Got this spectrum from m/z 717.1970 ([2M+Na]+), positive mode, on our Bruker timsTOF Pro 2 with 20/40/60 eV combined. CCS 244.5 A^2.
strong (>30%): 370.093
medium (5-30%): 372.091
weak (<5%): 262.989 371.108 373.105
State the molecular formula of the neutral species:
C17H18ClN3O3
